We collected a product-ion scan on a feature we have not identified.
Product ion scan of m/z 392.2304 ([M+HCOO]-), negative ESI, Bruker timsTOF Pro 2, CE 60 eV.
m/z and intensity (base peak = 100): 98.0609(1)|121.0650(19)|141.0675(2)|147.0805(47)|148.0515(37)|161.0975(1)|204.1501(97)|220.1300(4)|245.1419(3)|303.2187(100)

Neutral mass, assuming [M+HCOO]-: 392.2304 - 44.9982 = 347.2322 Da.
11 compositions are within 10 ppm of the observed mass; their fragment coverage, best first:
C18H29N5O2 +0.2 ppm, 100%
C18H34FNO2S +8.0 ppm, 71%
C16H28F3N5 +7.2 ppm, 56%
C15H30FN5O3 -3.1 ppm, 41%
The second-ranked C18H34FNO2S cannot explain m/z 141.0675, whereas C18H29N5O2 assigns it as C6H9N2O2-.
C18H29N5O2 is favoured by the fragmentation data (+0.2 ppm; RDBE 7).
Identify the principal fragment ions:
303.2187 C17H27N4O-, loss of C2H3NO3
204.1501 C12H18N3-, loss of C7H12N2O4
148.0515 C7H6N3O-, loss of C12H24N2O3
Suggested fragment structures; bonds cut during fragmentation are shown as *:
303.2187 *NC(CCC)C(=O)Nc1cnc(N2CCCCC2C)c(C)c1
204.1501 *Nc1cnc(N2CCCCC2C)c(C)c1
Spectrum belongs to (2R)-2-(carbamoylamino)-N-[5-methyl-6-(2-methylpiperidin-1-yl)pyridin-3-yl]pentanamide (C18H29N5O2); structure given as CCCC(NC(N)=O)C(=O)Nc1cnc(N2CCCCC2C)c(C)c1.
